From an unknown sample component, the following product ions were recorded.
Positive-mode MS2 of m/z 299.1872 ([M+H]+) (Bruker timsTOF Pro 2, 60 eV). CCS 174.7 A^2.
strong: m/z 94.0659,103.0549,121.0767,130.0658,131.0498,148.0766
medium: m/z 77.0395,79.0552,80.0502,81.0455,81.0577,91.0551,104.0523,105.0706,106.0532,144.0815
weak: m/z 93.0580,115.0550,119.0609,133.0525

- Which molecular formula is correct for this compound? C17H22N4O
- Enter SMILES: c1n[nH]c2c1CCCC2NC(=O)c1ccccc1CCNC
